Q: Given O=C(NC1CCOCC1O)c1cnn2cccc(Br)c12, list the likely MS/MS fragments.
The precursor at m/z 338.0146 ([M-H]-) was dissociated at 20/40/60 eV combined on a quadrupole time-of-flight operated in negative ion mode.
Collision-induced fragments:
78.9188 100
142.0514 5
157.0281 7
158.0362 9
194.9565 57
258.0886 22
338.0150 39
Collision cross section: 166.7
